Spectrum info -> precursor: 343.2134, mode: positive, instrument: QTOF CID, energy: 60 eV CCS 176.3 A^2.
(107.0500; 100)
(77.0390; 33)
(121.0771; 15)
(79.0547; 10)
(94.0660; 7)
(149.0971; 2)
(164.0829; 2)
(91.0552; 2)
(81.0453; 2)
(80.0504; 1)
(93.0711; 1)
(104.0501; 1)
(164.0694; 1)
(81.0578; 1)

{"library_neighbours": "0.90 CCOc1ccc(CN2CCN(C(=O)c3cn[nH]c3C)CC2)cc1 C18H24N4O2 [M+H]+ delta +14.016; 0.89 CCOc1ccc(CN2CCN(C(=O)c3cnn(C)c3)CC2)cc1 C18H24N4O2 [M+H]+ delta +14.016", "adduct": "[M+H]+", "formula": "C19H26N4O2", "precursor_ion": "C19H27N4O2+", "diagnostic_ions": "77.0390 = phenyl", "groups": "urea, benzene ring, pyrazole", "smiles": "CC(C)Oc1cccc(CN(C)C(=O)NC2CCc3[nH]ncc3C2)c1", "name": "1-methyl-1-{[3-(propan-2-yloxy)phenyl]methyl}-3-(4,5,6,7-tetrahydro-1H-indazol-5-yl)urea"}
